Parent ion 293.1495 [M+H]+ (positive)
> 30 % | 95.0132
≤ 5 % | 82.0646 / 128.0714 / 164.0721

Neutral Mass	292.1423
Candidate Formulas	C15H20N2O4 (-0.3 ppm), C8H20N8O2S (-2.6 ppm), C6H19F3N8S (+5.7 ppm), C13H25O5P (-5.9 ppm); 24 CHNOPSFCl formulas within 10 ppm
Formula	C15H20N2O4
Precursor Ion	C15H21N2O4+
Rdbe	7
Groups	carboxylic acid; amide; tertiary amine; furan
Smiles	C1(CN(CC(=O)O)C2CC(NC(=O)c3ccoc3)C2)CC1
Instrument	Bruker timsTOF Pro 2
Collision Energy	40 eV
Ccs	171.9
